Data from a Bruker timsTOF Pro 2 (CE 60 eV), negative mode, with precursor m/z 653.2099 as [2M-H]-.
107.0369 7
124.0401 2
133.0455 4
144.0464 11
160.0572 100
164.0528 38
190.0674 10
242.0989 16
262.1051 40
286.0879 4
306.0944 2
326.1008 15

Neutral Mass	327.1082
Formula	C16H16F3NO3
Smiles	O=C(O)C1CN(C(=O)C2CCc3cc(F)ccc32)CC1C(F)F
Name	rac-(3R,4R)-4-(difluoromethyl)-1-(5-fluoro-2,3-dihydro-1H-indene-1-carbonyl)pyrrolidine-3-carboxylic acid
